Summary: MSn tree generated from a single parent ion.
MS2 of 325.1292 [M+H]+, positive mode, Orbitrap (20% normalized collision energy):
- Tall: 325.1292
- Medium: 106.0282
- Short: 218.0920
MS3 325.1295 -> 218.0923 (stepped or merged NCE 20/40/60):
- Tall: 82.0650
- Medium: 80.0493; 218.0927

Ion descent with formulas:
C17H17N4O3+ -(C6H5NO)-> C11H12N3O2+
Which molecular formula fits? C17H16N4O3. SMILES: c1(-c2nnc(C3CCN(C(=O)c4cccnc4)CC3)o2)ccco1.
